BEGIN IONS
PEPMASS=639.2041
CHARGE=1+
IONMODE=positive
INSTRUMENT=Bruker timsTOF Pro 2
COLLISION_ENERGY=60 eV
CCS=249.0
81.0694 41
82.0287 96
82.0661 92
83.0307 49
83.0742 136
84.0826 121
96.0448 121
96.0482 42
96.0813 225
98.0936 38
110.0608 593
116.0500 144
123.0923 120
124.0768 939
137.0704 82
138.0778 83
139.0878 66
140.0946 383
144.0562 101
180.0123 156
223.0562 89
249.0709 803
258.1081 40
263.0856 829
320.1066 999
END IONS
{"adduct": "[2M+H]+", "formula": "C15H17N3O3S", "smiles": "Cc1cc(S(=O)(=O)N2CCCC3C(=O)NCC32)ccc1C#N"}
